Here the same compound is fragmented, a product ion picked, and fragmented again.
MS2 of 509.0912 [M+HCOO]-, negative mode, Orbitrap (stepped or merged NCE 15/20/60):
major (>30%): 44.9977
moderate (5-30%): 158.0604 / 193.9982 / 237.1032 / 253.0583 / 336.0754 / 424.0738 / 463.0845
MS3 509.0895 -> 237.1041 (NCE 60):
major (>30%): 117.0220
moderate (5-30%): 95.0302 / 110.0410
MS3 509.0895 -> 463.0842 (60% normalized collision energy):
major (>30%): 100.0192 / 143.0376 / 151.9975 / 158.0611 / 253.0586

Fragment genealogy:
C22H17F4N4O4S- -(C10H3F3N2O2S)-> C12H14FN2O2-
C22H17F4N4O4S- -(CH2O2)-> C21H15F4N4O2S-
Question: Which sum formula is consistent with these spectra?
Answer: C21H16F4N4O2S
Question: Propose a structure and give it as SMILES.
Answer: O=C1N(c2ccc(C#N)c(C(F)(F)F)c2)C(=S)N(c2ccc(C(=O)NC)c(F)c2)C1(C)C
Question: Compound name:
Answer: Enzalutamide
